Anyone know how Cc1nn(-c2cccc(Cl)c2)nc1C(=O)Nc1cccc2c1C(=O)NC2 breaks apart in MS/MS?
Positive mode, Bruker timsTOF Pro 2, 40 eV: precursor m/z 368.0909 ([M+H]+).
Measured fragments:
[
> 220.0280 / 100 = C10H7ClN3O+
> 350.0812 / 31 = C18H13ClN5O+
> 151.0055 / 12
> 110.9989 / 5 = C6H4Cl+
> 89.0390 / 4 = C7H5+
> 122.9996 / 3
> 115.0299 / 2 = C7H3N2+
]
